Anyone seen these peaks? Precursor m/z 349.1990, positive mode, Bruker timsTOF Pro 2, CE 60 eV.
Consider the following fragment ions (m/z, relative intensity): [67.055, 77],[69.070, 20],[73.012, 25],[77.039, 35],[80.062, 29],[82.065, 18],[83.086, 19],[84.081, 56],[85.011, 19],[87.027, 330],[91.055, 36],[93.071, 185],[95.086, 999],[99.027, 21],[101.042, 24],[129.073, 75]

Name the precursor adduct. [M+H]+
Enter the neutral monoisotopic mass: 348.1905
Report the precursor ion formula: C16H33N2O2S2+
Can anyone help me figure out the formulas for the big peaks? 95.086 C7H11+, 93.071 C7H9+, 87.027 C4H7S+
Write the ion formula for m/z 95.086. C7H11+
What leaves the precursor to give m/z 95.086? C9H22N2O2S2
Key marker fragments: 84.081 = tetrahydropyridinium (piperidine type)
Composition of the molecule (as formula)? C16H32N2O2S2
Rings/DBs: 2
Notes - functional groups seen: secondary amine; sulfonamide; thioether; piperidine
Q: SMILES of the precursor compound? CC(C)CS(=O)(=O)N1CCC(NC2CSC(C(C)C)C2)CC1
